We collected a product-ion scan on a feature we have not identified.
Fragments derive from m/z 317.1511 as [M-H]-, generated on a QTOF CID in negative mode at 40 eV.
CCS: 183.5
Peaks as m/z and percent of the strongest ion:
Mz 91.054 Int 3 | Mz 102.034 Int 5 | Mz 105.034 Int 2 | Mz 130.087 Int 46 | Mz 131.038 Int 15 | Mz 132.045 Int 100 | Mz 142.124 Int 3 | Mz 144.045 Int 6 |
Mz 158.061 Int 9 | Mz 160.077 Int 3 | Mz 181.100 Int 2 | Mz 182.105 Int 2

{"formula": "C17H22N2O4", "smiles": "CC(C)CC(NC(=O)C(C)N1Cc2ccccc2C1=O)C(=O)O"}
